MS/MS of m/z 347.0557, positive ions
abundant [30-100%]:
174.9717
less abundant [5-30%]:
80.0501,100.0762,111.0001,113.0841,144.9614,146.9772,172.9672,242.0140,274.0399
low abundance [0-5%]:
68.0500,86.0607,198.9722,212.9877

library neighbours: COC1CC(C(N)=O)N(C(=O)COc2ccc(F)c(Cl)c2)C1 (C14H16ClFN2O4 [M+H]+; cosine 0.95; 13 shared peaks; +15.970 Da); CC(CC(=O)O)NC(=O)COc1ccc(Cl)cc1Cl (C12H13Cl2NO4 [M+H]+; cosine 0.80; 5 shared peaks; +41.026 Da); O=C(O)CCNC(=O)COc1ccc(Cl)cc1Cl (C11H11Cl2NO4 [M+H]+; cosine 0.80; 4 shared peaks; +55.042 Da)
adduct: [M+H]+
formula: C14H16Cl2N2O4
precursor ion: C14H17Cl2N2O4+
fragments: 174.9717 C7H5Cl2O+, 146.9772 C6H5Cl2+, 144.9614 C6H3Cl2+, 111.0001 C6H4Cl+, 80.0501 C5H6N+
smiles: O=C(N)C1CC(OC)CN1C(=O)COc1ccc(Cl)c(Cl)c1
instrument: Bruker timsTOF Pro 2
collision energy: 40 eV
ccs: 173.0
